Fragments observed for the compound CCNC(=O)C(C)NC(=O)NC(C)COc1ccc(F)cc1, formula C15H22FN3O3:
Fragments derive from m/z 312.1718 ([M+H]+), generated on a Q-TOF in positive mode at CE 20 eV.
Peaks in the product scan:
Major [> 30 %]: 117.1029
Moderate [5–30 %]: 143.0823, 267.1138
Minor [≤ 5 %]: 239.1207
CCS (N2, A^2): 248.9
